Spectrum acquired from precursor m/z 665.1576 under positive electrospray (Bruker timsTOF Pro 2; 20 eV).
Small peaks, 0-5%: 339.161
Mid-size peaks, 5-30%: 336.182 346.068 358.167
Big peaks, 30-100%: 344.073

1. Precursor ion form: [2M+Na]+
2. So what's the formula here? C16H16FNO3S
3. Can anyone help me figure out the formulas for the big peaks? 344.073 C16H16FNNaO3S+
4. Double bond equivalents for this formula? 9
